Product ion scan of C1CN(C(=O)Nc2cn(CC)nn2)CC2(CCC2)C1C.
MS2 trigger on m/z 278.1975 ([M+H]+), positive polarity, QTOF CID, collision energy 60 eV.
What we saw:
large at m/z 111.0308 [C3H3N4O+].
medium at m/z 67.0542 [C5H7+] / 77.0384 [C6H5+] / 79.0545 [C6H7+] / 81.0701 [C6H9+] / 139.0623 [C5H7N4O+].
small at m/z 69.0084 [C2HN2O+] / 93.0704 [C7H9+] / 95.0863 [C7H11+] / 108.0815 [C7H10N+] / 122.0973 [C8H12N+].
CCS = 169.8
